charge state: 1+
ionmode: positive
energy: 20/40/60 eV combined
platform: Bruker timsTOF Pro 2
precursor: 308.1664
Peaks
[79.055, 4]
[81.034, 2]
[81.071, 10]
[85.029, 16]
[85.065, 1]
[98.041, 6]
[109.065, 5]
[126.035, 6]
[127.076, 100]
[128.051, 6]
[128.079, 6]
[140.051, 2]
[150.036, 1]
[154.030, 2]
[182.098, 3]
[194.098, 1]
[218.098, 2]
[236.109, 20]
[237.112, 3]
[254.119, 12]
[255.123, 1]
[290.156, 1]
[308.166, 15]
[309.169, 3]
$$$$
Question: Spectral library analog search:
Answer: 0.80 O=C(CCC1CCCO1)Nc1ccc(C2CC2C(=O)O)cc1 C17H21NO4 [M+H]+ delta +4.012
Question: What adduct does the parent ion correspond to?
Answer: [M+H]+
Question: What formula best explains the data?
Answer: C17H22FNO3
Question: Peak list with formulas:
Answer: 236.109 C13H15FNO2+; 127.076 C7H11O2+; 85.029 C4H5O2+
Question: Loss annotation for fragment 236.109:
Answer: C4H8O
Question: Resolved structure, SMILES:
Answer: O=C(CCC1CCCO1)Nc1ccc(F)cc1OCC1CC1
